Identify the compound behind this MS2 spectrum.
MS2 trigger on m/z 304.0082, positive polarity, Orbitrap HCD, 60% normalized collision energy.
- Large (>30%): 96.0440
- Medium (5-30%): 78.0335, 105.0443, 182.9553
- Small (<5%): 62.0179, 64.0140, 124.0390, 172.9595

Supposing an [M+H]+ ion, M works out to 304.0082 - 1.0073 = 303.0009 Da.
The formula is C13H10BrN3O (+0.7 ppm, RDBE 10).
Main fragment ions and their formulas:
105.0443 C6H5N2+, loss of C7H6BrNO
78.0335 C5H4N+, loss of C8H7BrN2O
For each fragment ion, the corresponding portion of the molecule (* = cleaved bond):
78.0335 *c1ccccn1
Structure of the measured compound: N'-(3-bromobenzylidene)-2-pyridinecarbohydrazide, C13H10BrN3O, c1(C=NNC(=O)c2ccccn2)cccc(Br)c1.
